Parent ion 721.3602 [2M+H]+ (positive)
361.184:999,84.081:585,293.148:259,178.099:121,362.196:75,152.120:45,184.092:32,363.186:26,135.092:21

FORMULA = C19H22F2N4O
FRAGMENTS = 361.184 C19H23F2N4O+; 184.092 C10H12F2N+; 84.081 C5H10N+
SMILES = O=C(NCC1(c2ccc(F)cc2F)CC1)N1CCCCC1c1cn[nH]c1
NAME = N-{[1-(2,4-difluorophenyl)cyclopropyl]methyl}-2-(1H-pyrazol-4-yl)piperidine-1-carboxamide
INSTRUMENT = Bruker timsTOF Pro 2
COLLISION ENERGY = stepped 20/40/60 eV
CCS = 255.4
